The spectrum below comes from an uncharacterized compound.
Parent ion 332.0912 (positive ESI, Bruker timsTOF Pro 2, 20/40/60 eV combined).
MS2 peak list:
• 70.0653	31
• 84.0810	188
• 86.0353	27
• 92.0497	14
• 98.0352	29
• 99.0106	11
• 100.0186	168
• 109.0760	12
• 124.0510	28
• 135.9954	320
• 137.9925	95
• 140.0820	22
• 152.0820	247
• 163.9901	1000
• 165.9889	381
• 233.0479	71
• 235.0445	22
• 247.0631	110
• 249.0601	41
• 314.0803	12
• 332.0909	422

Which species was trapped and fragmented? [M+H]+. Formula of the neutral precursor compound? C15H14ClN5O2. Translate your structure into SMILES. N#Cc1ccc(Cl)c(C(=O)N2CCCCC2c2nc(=O)[nH][nH]2)c1.
